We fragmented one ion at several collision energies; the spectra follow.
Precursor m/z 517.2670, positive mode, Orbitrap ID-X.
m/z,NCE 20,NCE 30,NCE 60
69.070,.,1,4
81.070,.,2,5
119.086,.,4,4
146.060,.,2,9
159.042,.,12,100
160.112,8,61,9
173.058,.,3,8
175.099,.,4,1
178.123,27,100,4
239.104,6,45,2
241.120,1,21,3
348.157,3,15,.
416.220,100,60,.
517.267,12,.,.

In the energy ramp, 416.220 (C25H29F3NO+) starts as the base peak and 159.042 (C8H6F3+) ends as it.
- which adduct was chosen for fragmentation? [M+H]+
- Assign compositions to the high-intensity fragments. 416.220 C25H29F3NO+; 348.157 C20H21F3NO+; 241.120 C14H16F3+; 239.104 C14H14F3+; 178.123 C11H16NO+; 160.112 C11H14N+; 159.042 C8H6F3+
- Molecular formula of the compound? C29H35F3N2O3
- Identified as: Siponimod
- Annotated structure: CCc1cc(C(C)=NOCc2ccc(C3CCCCC3)c(C(F)(F)F)c2)ccc1CN1CC(C(=O)O)C1
